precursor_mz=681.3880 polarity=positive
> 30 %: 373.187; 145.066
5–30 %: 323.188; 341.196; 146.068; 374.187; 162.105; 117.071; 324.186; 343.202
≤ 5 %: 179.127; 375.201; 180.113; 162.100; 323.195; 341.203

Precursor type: [2M+H]+
Determine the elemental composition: C19H24N4O2
Identify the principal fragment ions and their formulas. 341.196 C19H25N4O2+; 323.188 C19H23N4O+; 180.113 C9H14N3O+; 145.066 C10H9O+; 117.071 C9H9+
From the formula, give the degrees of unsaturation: 10
What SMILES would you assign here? Cn1cnnc1C1CC(O)C(CNC(=O)c2cccc3c2CCC3)C1
Instrument: Bruker timsTOF Pro 2
Energy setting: 60 eV
CCS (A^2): 252.5
